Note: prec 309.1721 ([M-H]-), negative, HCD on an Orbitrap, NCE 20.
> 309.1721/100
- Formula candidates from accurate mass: C18H22N4O (0.0 ppm), C8H20F2N10O (+1.3 ppm), C18H30S2 (+1.6 ppm); 10 CHNOPSFCl formulas within 5 ppm
- What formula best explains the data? C18H22N4O
